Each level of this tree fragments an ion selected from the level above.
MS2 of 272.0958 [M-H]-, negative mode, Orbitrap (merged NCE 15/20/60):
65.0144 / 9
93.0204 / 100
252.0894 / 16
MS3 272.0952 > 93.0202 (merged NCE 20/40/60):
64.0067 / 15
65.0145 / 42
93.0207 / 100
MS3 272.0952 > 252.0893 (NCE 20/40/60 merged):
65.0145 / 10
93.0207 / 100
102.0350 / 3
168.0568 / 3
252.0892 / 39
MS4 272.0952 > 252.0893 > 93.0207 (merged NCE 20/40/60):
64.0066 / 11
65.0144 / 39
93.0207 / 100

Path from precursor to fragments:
C13H11FN5O- -(C10H10FNO)-> C3HN4-
C13H11FN5O- -(FH)-> C13H10N5O- -(C10H9NO)-> C3HN4-
Q: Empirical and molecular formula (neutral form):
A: C13H12FN5O
Q: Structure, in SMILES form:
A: CN(Cc1ccccc1F)C(=O)Cn1cnc(C#N)n1
